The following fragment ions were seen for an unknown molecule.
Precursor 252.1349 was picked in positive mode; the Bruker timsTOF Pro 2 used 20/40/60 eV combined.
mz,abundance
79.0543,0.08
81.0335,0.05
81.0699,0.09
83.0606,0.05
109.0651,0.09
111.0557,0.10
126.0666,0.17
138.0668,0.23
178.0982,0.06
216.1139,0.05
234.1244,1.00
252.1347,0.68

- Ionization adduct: [M+H]+
- Based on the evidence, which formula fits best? C12H17N3O3
- Present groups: carboxylic acid, aniline nitrogen, piperidine
- Which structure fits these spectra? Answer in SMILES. c1(=O)c(N2CCCC(CC(=O)O)C2)nccn1C
